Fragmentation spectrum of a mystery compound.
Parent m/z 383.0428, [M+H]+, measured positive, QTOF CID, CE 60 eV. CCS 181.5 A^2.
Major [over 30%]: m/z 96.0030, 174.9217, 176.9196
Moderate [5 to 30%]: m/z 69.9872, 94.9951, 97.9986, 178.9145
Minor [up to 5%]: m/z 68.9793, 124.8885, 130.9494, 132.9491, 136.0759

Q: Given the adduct [M+H]+, what is the neutral mass? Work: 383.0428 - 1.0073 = 382.0355 Da.
The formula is C16H19BrN2O2S (+1.2 ppm, RDBE 8).
My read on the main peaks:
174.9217 C5H4BrS+, loss of C11H16N2O2
96.0030 C5H4S+, loss of C11H16BrN2O2
94.9951 C5H3S+, loss of C11H17BrN2O2
For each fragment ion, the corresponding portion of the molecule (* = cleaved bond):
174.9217 *Cc1ccc(Br)s1
96.0030 *Cc1ccc(*)s1
94.9951 *Cc1ccc(*)s1
Answer: C16H19BrN2O2S, COc1ccc(NC(=O)C(C)N(C)Cc2ccc(Br)s2)cc1
